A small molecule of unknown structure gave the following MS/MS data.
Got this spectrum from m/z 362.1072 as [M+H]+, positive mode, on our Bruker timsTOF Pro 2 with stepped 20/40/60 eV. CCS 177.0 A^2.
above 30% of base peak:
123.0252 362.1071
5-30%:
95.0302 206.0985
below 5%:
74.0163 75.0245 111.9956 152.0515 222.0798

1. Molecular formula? C18H17ClFN3O2
2. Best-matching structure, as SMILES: O=C(NC1CCN(C(=O)c2ccccc2F)CC1)c1cc(Cl)ccn1
